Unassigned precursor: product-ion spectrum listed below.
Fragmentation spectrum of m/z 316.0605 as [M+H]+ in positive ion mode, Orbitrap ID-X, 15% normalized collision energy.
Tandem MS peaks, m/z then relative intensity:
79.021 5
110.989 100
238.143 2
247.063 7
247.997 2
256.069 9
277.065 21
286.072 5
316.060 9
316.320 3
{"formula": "C14H12F3NO2S", "smiles": "c1csc(C(=O)Nc2cc(C(F)(F)F)ccc2OCC)c1"}
